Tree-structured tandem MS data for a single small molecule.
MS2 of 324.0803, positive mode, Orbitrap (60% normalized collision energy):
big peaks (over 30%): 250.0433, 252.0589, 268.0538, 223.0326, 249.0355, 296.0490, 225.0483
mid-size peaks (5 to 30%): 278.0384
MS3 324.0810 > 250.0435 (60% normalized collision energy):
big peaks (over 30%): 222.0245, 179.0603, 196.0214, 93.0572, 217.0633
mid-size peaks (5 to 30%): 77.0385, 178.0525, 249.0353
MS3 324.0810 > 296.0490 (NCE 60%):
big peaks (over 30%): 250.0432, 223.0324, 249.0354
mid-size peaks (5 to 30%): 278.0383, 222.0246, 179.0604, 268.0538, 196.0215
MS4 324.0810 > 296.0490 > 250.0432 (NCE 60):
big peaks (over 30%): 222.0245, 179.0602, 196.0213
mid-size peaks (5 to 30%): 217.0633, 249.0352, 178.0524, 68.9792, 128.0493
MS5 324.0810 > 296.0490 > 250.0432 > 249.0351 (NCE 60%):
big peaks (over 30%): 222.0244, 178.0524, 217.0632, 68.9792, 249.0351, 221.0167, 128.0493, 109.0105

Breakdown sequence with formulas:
C17H14N3O2S+ -(C3H6O2)-> C14H8N3S+
C17H14N3O2S+ -(C2H4)-> C15H10N3O2S+ -(CH2O2)-> C14H8N3S+ -(H)-> C14H7N3S+
Adduct: [M+H]+
Formula: C17H13N3O2S
Smiles: O(CC)C(=O)c1sc2nccc3c2c1N=CN3c1ccccc1
